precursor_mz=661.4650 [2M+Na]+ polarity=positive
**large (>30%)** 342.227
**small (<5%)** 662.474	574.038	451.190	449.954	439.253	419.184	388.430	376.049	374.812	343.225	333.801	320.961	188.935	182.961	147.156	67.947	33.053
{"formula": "C17H29N5O", "fragments": "342.227 C17H29N5NaO+", "instrument": "Bruker timsTOF Pro 2", "collision_energy": "20 eV", "ccs": "281.8"}
